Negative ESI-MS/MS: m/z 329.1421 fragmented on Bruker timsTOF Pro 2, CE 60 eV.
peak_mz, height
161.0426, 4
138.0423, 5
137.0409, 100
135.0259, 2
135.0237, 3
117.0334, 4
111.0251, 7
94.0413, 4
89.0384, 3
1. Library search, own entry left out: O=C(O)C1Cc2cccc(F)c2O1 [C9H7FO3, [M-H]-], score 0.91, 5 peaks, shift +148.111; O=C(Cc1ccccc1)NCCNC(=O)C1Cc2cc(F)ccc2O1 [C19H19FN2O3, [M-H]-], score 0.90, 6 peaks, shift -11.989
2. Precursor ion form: [M-H]-
3. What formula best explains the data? C17H19FN4O2
4. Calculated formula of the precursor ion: C17H18FN4O2-
5. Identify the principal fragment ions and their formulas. 161.0426 C10H6FO-, 137.0409 C8H6FO-, 117.0334 C8H5O-, 111.0251 C6H4FO-, 94.0413 C4H4N3-
6. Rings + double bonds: 10
7. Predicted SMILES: C1c2cccc(F)c2OC1C(=O)NCc1nnc(C2CCC2)n1C
